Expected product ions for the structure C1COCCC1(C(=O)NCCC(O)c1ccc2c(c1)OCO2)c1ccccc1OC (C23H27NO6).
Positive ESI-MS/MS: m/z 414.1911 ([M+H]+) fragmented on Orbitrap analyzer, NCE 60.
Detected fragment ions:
[91.054:2] [103.054:40] [121.065:5] [131.049:100] [143.085:3] [145.101:7] [147.080:9] [158.073:11] [161.060:6] [161.096:12] [173.096:19]
